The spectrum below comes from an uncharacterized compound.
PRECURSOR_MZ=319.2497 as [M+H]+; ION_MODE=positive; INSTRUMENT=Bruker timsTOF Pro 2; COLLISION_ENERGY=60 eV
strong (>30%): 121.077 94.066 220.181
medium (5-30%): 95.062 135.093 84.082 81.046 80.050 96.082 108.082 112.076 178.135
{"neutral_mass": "318.2420", "formula": "C18H30N4O", "rdbe": "6", "smiles": "CCCn1nccc1C1CCN(C2CCN(C(C)C)C2=O)CC1", "name": "1-(propan-2-yl)-3-[4-(1-propyl-1H-pyrazol-5-yl)piperidin-1-yl]pyrrolidin-2-one"}
